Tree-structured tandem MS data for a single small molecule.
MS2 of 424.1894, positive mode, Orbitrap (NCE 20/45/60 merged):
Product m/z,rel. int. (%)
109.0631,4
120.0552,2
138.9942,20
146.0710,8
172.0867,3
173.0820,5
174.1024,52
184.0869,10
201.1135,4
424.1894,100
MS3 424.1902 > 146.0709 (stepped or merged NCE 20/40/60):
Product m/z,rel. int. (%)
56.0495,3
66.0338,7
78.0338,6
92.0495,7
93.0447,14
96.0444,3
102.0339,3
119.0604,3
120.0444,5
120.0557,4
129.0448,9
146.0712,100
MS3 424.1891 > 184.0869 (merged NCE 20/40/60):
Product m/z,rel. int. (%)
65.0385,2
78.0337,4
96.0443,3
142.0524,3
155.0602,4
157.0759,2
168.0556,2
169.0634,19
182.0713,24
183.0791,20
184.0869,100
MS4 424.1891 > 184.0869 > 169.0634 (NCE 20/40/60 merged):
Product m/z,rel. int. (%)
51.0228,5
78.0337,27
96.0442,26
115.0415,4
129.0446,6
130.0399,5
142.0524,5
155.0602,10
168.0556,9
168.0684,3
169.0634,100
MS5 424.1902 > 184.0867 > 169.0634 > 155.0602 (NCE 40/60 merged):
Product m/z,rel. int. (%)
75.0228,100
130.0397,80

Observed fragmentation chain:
C23H27ClN5O+ -(C15H19ClN2O)-> C8H8N3+
C23H27ClN5O+ -(C12H17ClN2O)-> C11H10N3+ -(CH3)-> C10H7N3+ -(N)-> C10H7N2+
Question: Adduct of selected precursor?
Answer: [M+H]+
Question: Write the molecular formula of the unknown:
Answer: C23H26ClN5O
Question: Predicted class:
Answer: Organoheterocyclic compounds > Piperidines
Question: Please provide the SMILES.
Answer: O=C(c1ccccc1Cl)N1CCC2(CC1)Nc1cccnc1N=C2NC1CCCC1
Question: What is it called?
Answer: 1-(2-CHLOROBENZOYL)-N-CYCLOPENTYL-1'H-SPIRO[PIPERIDINE-4,2'-PYRIDO[2,3-B]PYRAZIN]-3'-AMINE
